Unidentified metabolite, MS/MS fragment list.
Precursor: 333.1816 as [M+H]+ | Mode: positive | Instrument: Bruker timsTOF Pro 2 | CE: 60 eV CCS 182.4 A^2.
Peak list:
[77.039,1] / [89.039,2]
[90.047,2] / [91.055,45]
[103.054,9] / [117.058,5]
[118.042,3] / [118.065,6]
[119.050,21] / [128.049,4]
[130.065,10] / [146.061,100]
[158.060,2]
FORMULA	C18H24N2O4
GROUPS	ester; amide; lactam; benzene ring
SMILES	C(=O)(CN1Cc2ccccc2C1=O)NC(C)(C(=O)OCC)C(C)C
NAME	ethyl 2,3-dimethyl-2-[2-(1-oxo-2,3-dihydro-1H-isoindol-2-yl)acetamido]butanoate
